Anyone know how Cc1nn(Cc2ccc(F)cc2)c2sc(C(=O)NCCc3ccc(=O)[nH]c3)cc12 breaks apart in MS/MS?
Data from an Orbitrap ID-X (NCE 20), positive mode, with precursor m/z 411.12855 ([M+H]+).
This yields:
major (>30%) at m/z 109.04472 [C7H6F+] 247.07007 [C13H12FN2S+].
moderate (5-30%) at m/z 411.12839 [C21H20FN4O2S+] 165.01169 [C7H5N2OS+] 165.06590 [C8H9N2O2+] 273.04956 [C14H10FN2OS+].
minor (<5%) at m/z 122.06004 [C7H8NO+].
